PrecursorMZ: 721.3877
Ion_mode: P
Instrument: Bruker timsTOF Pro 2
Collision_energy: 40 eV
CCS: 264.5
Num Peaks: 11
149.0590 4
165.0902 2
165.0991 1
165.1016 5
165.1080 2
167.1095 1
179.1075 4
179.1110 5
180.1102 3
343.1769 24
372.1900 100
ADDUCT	[2M+Na]+
FORMULA	C18H27N3O4
SMILES	CCCc1c(C(=O)N2CCCN(C(C)=O)CC2)[nH]c(C)c1C(=O)OC
